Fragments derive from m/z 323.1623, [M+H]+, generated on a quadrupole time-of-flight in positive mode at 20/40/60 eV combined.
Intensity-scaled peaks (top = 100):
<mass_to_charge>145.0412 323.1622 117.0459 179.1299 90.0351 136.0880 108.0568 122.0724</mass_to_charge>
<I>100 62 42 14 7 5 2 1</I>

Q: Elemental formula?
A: C17H18N6O
Q: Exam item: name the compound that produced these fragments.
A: 5-[4-(pyridazin-3-yl)-1,4-diazepane-1-carbonyl]-1H-1,3-benzodiazole
Q: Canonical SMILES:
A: O=C(c1ccc2[nH]cnc2c1)N1CCCN(c2cccnn2)CC1
